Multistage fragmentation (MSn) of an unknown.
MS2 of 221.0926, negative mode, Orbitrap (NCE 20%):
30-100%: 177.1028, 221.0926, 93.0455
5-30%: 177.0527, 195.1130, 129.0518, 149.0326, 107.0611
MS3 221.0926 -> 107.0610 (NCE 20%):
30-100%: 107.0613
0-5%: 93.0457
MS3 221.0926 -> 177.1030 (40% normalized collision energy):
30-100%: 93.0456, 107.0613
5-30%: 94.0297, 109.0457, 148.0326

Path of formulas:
C11H13N2O3- -(C5H6O3)-> C6H7N2-
C11H13N2O3- -(CO2)-> C10H13N2O-
Question: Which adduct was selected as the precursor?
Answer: [M-H]-
Question: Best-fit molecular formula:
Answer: C11H14N2O3
Question: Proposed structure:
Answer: O=C(O)c1ccnc(N2CCCC2CO)c1
